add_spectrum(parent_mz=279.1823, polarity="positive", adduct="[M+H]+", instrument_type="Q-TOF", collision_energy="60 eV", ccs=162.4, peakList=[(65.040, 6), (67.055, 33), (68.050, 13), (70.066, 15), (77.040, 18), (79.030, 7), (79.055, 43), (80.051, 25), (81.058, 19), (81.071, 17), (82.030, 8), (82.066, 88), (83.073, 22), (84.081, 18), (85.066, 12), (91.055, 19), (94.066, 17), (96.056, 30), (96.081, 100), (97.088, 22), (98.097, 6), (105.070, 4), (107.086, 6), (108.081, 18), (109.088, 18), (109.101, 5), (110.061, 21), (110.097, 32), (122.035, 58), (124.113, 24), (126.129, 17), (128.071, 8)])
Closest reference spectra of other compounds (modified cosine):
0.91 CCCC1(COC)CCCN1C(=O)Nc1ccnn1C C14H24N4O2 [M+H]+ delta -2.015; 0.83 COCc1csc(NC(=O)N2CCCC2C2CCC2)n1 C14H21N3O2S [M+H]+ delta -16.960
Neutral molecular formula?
C14H22N4O2
Interpreted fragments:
124.113 C8H14N+, 122.035 C5H4N3O+, 110.097 C7H12N+, 96.081 C6H10N+, 96.056 C4H6N3+, 82.066 C5H8N+, 79.055 C6H7+, 67.055 C5H7+
Which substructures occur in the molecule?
methoxy, urea, pyrrolidine
Proposed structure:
CCCC1(COC)CCCN1C(=O)Nc1cccnn1
Library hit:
2-(methoxymethyl)-2-propyl-N-(pyridazin-3-yl)pyrrolidine-1-carboxamide
